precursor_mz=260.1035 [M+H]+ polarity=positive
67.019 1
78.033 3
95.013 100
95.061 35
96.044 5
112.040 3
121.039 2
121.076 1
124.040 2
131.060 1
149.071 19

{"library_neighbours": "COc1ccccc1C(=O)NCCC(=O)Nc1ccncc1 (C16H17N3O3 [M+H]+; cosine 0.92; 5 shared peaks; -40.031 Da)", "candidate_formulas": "C13H13N3O3 (+2.1 ppm), C11H18NO4P (-4.3 ppm), C9H17F3NO2P (+5.1 ppm), C7H14N7O2P (+6.0 ppm), C7H15F2N3O5 (-6.8 ppm); 21 CHNOPSFCl formulas within 10 ppm", "formula": "C13H13N3O3", "smiles": "O=C(CCNC(=O)c1ccoc1)Nc1cccnc1", "instrument": "Bruker timsTOF Pro 2", "collision_energy": "40 eV", "ccs": "161.5"}
